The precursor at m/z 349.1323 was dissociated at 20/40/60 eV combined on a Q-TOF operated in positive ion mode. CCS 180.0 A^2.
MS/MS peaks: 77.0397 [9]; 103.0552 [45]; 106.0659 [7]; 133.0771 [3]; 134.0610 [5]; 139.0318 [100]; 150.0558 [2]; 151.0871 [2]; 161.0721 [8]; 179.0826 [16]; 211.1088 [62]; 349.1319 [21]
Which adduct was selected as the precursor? [M+H]+. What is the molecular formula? C18H21ClN2O3. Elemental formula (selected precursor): C18H22ClN2O3+. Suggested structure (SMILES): COC(=O)c1ncoc1C1CCN(C(C)c2ccc(Cl)cc2)CC1.
